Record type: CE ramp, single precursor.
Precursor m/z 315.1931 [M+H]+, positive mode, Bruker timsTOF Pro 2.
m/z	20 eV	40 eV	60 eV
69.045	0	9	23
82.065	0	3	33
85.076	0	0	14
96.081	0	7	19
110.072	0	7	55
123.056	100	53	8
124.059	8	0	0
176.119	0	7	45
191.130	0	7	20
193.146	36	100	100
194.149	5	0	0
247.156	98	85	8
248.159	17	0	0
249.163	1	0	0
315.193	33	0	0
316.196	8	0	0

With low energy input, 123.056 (C6H7N2O+) is the prominent product ion; with high energy input, 193.146 (C10H17N4+) is.
Formula	C16H22N6O
Smiles	O=C(CCn1cccn1)N1CCC(c2nnc3n2CCC3)CC1
